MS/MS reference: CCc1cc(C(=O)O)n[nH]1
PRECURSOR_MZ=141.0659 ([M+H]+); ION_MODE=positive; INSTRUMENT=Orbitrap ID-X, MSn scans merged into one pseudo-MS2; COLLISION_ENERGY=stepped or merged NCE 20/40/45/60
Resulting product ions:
{m/z 41.0385 intensiteit 48, m/z 53.0020 intensiteit 90, m/z 65.0384 intensiteit 34, m/z 67.0288 intensiteit 159, m/z 68.0493 intensiteit 38, m/z 80.0368 intensiteit 28, m/z 86.0033 intensiteit 74, m/z 108.0317 intensiteit 31, m/z 123.0551 intensiteit 413, m/z 126.0422 intensiteit 38, m/z 141.0656 intensiteit 999}
